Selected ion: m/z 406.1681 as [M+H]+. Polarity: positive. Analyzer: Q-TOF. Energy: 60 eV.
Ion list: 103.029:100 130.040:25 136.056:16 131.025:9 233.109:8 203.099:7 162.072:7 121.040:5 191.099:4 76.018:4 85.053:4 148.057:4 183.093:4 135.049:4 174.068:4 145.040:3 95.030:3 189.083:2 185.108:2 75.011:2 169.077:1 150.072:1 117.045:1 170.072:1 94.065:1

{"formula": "C22H20FN5O2", "smiles": "Cc1nn(-c2ccccc2F)c(C)c1C1COCCN1C(=O)c1ccc(C#N)cn1"}
